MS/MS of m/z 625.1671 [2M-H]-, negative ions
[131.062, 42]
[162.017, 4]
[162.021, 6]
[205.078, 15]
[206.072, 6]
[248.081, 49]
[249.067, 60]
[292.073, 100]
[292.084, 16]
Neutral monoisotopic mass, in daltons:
313.0863
Suggest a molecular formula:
C16H12FN3O3
2D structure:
O=C(Cc1n[nH]c2ccccc12)Nc1cc(C(=O)O)ccc1F
Which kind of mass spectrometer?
Bruker timsTOF Pro 2
Energy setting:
60 eV
CCS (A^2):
234.7
